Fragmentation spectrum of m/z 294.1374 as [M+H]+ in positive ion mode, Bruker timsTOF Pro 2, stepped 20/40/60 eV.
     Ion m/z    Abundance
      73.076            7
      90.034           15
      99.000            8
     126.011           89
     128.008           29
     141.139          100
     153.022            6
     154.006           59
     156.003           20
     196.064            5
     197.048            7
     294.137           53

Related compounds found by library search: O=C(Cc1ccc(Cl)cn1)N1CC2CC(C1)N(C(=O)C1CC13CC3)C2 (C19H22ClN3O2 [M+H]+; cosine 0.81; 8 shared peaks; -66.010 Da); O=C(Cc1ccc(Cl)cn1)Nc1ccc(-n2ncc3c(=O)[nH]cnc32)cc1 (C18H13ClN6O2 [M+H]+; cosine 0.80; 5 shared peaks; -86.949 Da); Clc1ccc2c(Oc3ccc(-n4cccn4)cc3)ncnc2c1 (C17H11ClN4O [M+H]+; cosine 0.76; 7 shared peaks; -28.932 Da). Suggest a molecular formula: C15H20ClN3O. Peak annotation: 197.048 C9H10ClN2O+; 196.064 C9H11ClN3+; 154.006 C7H5ClNO+; 153.022 C7H6ClN2+; 141.139 C8H17N2+; 126.011 C6H5ClN+; 90.034 C6H4N+; 73.076 C3H9N2+. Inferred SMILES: c1cc(CC(=O)N2CCNCCC23CCC3)ncc1Cl.
